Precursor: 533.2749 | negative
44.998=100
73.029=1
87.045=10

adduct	[M+HCOO]-
candidate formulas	C25H32N10O (+1.3 ppm), C28H40O7 (-1.4 ppm), C24H45ClN4S2 (-1.5 ppm); 74 CHNOPSFCl formulas within 5 ppm
formula	C28H40O7
fragments	87.045 C4H7O2-; 44.998 CHO2-
class	Lipids and lipid-like molecules > Steroids and steroid derivatives > Pregnane steroids
smiles	CCCC(=O)OC1(C(=O)COC(=O)CC)CCC2C3CCC4=CC(=O)CCC4(C)C3C(O)CC21C
name	Hydrocortisone buteprate
instrument	Orbitrap ID-X
collision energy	NCE 60
